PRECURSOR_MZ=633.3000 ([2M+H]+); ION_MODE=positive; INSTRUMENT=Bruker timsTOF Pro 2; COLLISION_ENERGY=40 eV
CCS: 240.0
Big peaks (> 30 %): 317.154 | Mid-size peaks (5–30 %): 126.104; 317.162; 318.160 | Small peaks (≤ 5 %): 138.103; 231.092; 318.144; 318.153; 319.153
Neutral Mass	316.1470
Formula	C15H20N6S
Fragments	317.154 C15H21N6S+; 138.103 C7H12N3+; 126.104 C6H12N3+
Smiles	CCc1nc(NCc2nnc(C(C)C)n2C)c2ccsc2n1
